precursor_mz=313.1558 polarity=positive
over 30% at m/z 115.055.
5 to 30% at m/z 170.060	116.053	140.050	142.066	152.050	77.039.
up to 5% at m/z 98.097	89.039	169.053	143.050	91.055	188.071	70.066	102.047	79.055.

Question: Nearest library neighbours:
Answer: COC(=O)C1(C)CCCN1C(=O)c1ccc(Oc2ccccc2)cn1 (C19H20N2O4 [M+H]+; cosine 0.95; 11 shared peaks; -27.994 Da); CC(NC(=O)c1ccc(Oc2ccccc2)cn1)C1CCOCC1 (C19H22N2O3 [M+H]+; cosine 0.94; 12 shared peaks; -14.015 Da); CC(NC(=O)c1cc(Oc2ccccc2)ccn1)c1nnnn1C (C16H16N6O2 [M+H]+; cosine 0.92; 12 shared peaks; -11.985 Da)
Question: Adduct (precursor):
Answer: [M+H]+
Question: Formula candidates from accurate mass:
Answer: C18H20N2O3 (+3.6 ppm), C12H22F2N2O5 (-3.7 ppm), C18H20F4 (-5.1 ppm), C13H26F2N2S2 (-6.5 ppm), C8H24N8OS2 (-9.4 ppm); 36 CHNOPSFCl formulas within 10 ppm
Question: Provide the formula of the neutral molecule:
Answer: C18H20N2O3
Question: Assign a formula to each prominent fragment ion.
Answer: 170.060 C11H8NO+, 152.050 C11H6N+, 142.066 C10H8N+, 140.050 C10H6N+, 98.097 C6H12N+, 77.039 C6H5+
Question: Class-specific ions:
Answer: 77.039 = phenyl
Question: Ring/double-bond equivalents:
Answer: 10
Question: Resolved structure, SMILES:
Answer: c1ccc(Oc2ccc(C(=O)N3CCCC3(C)CO)nc2)cc1
Question: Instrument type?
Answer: Bruker timsTOF Pro 2
Question: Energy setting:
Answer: 60 eV
Question: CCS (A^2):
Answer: 178.5
